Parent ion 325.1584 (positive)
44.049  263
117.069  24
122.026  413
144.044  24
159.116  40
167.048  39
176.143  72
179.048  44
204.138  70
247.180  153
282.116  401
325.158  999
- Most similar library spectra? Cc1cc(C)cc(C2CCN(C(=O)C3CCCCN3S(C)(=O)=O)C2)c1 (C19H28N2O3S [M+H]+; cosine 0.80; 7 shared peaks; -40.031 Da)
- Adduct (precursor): [M+H]+
- Which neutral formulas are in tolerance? C16H21F5O (-0.4 ppm), C16H24N2O3S (+1.1 ppm), C15H26ClFO4 (+2.3 ppm); 22 CHNOPSFCl formulas within 5 ppm
- Composition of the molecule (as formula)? C16H24N2O3S
- Peak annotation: 282.116 C14H20NO3S+, 247.180 C15H23N2O+, 204.138 C13H18NO+, 179.048 C5H11N2O3S+, 176.143 C12H18N+, 159.116 C12H15+, 122.026 C3H8NO2S+, 44.049 C2H6N+
- SMILES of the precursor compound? CN(CC(=O)N1CCCCC(c2ccccc2)C1)S(C)(=O)=O
- Instrument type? Orbitrap ID-X
- CE: NCE 20
